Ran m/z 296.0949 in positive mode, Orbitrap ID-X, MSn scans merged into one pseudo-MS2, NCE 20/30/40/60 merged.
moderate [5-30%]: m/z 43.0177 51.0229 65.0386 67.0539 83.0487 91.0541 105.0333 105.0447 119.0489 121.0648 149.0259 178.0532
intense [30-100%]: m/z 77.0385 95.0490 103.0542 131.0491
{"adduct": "[M+H-H2O]+", "neutral_mass": "313.0984", "precursor_ion": "C14H18NO4S+", "fragments": "131.0491 C9H7O+; 103.0542 C8H7+; 77.0385 C6H5+", "diagnostic_ions": "105.0333 = benzoyl; 91.0541 = benzyl/tropylium; 77.0385 = phenyl", "formula": "C14H19NO5S", "rdbe": "6", "groups": "carboxylic acid; sulfonamide; benzene ring", "smiles": "O=C(O)c1ccc(CCNS(=O)(=O)CC2CCCO2)cc1"}
